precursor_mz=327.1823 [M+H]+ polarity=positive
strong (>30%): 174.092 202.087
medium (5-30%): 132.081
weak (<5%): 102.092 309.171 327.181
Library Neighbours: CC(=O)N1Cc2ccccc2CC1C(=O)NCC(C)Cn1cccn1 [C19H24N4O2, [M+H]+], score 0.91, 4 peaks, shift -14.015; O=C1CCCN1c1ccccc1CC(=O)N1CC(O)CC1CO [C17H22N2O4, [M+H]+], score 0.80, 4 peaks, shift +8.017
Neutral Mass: 326.1743
Formula: C18H22N4O2
Precursor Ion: C18H23N4O2+
Smiles: CC(=O)N1Cc2ccccc2CC1C(=O)NCCCn1cccn1
Instrument: Bruker timsTOF Pro 2
Collision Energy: 20 eV
Ccs: 175.3
